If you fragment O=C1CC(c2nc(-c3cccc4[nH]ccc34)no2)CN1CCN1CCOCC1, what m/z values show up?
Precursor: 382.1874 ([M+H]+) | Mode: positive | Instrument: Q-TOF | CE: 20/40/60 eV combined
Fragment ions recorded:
82.0657 / 8
110.0606 / 45
138.0555 / 4
140.0711 / 3
224.0819 / 2
267.1241 / 3
295.1194 / 33
382.1883 / 100
